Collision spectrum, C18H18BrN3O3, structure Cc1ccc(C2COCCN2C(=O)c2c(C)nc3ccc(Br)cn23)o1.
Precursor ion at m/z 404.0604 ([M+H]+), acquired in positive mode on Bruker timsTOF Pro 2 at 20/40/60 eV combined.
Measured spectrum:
+++ (above 30% of base peak): 404.061 [C18H19BrN3O3+], 223.995 | ++ (5-30%): 280.009 [C11H11BrN3O+], 236.966 [C9H6BrN2O+], 208.971 [C8H6BrN2+], 155.945, 222.987, 209.979 [C8H7BrN2+], 252.013 [C10H11BrN3+], 237.003 | + (below 5%): 265.993 [C10H9BrN3O+], 109.065 [C7H9O+], 296.004 [C11H11BrN3O2+], 252.987, 235.982 [C9H7BrN3+]
CCS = 181.1
